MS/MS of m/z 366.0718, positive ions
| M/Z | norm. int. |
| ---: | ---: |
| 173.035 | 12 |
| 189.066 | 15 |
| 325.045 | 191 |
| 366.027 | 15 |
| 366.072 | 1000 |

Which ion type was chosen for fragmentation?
[M+H]+
What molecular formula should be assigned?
C19H12FN3O2S
Fragmentation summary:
325.045 C17H10FN2O2S+
What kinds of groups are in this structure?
benzene ring, thiophene, aryl fluoride
Name:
Afizagabar
SMILES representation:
CC1=NN=C(c2cc3c(F)cccc3s2)c2cc3oc(=O)[nH]c3cc2C1
Instrument:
Orbitrap ID-X
CE:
NCE 20%
